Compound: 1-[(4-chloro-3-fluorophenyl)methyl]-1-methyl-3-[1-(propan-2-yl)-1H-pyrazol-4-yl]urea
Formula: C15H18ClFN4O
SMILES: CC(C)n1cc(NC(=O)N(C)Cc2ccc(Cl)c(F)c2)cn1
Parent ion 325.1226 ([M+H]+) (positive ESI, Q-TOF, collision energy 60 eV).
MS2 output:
BIG PEAKS [over 30%]	110.0356 143.0064
MID-SIZE PEAKS [5 to 30%]	82.0405 107.0300 108.0375
SMALL PEAKS [up to 5%]	83.0278 116.9908
Collision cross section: 180.4
